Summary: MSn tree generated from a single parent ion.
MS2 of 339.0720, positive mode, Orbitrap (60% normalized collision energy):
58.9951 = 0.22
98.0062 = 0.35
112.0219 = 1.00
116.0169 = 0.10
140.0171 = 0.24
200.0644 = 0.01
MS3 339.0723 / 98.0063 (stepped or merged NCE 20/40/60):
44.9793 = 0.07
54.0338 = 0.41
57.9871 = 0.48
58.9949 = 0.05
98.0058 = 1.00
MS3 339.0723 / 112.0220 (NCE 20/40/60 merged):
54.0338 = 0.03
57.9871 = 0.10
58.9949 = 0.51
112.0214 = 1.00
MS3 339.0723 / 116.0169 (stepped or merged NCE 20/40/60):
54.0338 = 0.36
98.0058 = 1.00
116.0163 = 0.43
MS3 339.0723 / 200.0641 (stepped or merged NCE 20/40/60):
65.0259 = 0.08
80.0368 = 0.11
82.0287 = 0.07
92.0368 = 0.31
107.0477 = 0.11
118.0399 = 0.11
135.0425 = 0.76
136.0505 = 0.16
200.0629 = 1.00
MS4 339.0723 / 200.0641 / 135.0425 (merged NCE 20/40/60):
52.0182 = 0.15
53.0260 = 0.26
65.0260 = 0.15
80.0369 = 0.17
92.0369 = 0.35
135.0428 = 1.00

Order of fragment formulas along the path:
C14H13F2N4O2S+, minus C10H9F2N3O2 gives C4H4NS+
C14H13F2N4O2S+, minus C9H7F2N3O2 gives C5H6NS+
adduct: [M+H]+
formula: C14H12F2N4O2S
smiles: FC(F)COc1ncccc1-c1noc(CCc2nccs2)n1
